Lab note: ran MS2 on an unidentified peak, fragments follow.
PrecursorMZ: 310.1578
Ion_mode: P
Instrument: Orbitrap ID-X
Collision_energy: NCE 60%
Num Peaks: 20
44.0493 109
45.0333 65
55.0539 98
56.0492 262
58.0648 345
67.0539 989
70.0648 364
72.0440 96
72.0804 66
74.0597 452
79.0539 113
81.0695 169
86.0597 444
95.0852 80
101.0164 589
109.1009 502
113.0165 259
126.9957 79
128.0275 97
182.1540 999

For [M+H]+ the neutral molecule weighs 310.1578 - 1.0073 = 309.1505.
Filtering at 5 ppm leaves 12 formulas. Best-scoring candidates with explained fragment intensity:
C13H25FNO4P 0.0 ppm, 100%
C14H25ClFNO3 -0.6 ppm, 89%
C12H21F2N3O4 +1.7 ppm, 85%
C15H23N3O2S -1.9 ppm, 100%
Candidate C15H23N3O2S preferred (-1.9 ppm, RDBE 6); candidates such as C13H25FNO4P achieve the same coverage only with more heteroatom kinds.
My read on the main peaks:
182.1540 C11H20NO+, loss of C4H4N2OS
109.1009 C8H13+, loss of C7H11N3O2S
101.0164 C3H5N2S+, loss of C12H19NO2
86.0597 C4H8NO+, loss of C11H16N2OS
74.0597 C3H8NO+, loss of C12H16N2OS
70.0648 C4H8N+, loss of C11H16N2O2S
67.0539 C5H7+, loss of C10H17N3O2S
Everything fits O=C(CN1CCOC2(CCCCCC2)C1)Nc1nccs1, a C15H23N3O2S molecule.
